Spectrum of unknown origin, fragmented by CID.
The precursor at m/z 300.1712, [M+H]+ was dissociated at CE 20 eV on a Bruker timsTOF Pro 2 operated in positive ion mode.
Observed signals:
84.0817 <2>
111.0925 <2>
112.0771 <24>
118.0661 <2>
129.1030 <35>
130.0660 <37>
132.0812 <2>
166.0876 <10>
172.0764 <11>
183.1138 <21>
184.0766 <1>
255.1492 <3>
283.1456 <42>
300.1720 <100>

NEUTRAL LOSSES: H3N (ammonia) to 283.1456
FORMULA: C17H21N3O2
SMILES: NC(=O)C1CCCN(C(=O)CCn2ccc3ccccc32)C1
NAME: 1-[3-(1H-indol-1-yl)propanoyl]piperidine-3-carboxamide
